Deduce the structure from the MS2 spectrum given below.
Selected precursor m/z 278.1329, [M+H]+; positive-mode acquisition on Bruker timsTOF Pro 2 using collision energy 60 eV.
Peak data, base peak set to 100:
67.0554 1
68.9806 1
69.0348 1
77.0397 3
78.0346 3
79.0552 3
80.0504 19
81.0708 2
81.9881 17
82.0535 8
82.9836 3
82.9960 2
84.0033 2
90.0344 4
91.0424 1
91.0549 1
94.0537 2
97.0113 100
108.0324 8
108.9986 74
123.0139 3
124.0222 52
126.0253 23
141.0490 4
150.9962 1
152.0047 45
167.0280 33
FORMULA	C14H19N3OS
SMILES	CSc1ccc(NC(=O)N2CC3C(C2)C3(C)C)nc1
NAME	6,6-dimethyl-N-[5-(methylsulfanyl)pyridin-2-yl]-3-azabicyclo[3.1.0]hexane-3-carboxamide
